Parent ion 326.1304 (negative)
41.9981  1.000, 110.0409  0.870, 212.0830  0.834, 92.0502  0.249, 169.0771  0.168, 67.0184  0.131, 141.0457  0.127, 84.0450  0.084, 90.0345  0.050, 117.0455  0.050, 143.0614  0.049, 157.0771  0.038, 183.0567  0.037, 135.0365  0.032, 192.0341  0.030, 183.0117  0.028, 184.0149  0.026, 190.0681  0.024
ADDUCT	[M-H]-
NEUTRAL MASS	327.1383
FORMULA	C18H18FN3O2
FRAGMENTS	212.0830 C12H10N3O-, 110.0409 C6H5FN-, 41.9981 CNO-
SMILES	O=C(Nc1cccc(F)c1)NC1CCCN(c2ccccc2)C1=O
INSTRUMENT	Orbitrap ID-X
COLLISION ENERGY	60% (normalized)
